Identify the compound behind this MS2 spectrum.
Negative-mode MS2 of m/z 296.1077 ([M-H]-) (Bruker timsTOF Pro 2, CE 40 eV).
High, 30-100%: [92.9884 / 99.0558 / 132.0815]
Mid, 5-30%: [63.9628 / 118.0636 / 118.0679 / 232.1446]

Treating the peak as [M-H]- leaves a neutral of 296.1077 + 1.0073 = 297.1150 Da.
Candidate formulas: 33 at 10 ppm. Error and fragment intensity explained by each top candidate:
C13H19N3O3S +0.9 ppm, 100%
C9H18F2N5O2P -5.5 ppm, 93%
C14H20NO4P +6.7 ppm, 77%
C13H16FN3O4 +8.4 ppm, 93%
C13H16FN3O4 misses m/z 63.9628; C13H19N3O3S gets it as O2S-.
Preferred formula C13H19N3O3S -- +0.9 ppm, RDBE 6, strongest fragment support.
Explained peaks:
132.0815 C9H10N-, loss of C4H8N2O3S
118.0679 C8H8N-, loss of C5H10N2O3S
99.0558 C4H7N2O-, loss of C9H11NO2S
92.9884 CH3NO2S-, loss of C12H15N2O
63.9628 O2S-, loss of C13H18N3O
Here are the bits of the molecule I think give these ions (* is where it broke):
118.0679 *Cc1ccc(CN*)cc1
99.0558 *NC(=O)N1CCC1
92.9884 *S(=O)(=O)NC
With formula C13H19N3O3S, the structure that explains the spectrum is O=S(=O)(Cc1ccc(CNC(=O)N2CCC2)cc1)NC.
